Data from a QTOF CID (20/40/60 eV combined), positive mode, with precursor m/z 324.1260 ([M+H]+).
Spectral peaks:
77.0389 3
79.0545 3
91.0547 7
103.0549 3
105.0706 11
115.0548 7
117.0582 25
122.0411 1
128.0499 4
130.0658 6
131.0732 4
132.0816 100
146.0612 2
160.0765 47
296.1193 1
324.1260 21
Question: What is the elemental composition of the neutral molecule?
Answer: C17H14FN5O
Question: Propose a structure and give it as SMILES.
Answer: O=C(Cn1nnc(-c2cccc(F)c2)n1)N1CCc2ccccc21
